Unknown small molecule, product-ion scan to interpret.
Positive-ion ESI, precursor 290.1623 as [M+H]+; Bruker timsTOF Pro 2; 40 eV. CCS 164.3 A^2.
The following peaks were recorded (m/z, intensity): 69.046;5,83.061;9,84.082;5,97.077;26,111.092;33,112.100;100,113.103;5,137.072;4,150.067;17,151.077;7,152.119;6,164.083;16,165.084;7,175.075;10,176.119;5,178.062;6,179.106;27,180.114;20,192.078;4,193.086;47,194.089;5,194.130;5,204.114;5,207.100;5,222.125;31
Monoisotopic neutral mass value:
289.1539
Precursor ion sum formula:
C14H20N5O2+
Assigned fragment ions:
193.086 C9H11N3O2+; 112.100 C6H12N2+; 111.092 C6H11N2+
Propose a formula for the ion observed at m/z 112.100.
C6H12N2+
Determine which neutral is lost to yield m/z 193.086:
C5H9N2
Which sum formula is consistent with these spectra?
C14H19N5O2
How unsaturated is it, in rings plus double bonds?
8
Groups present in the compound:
amide; tertiary amine; piperazine; imidazole
Structure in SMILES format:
CCN1CCN(C(=O)c2cc(C)on2)CC1c1ncc[nH]1
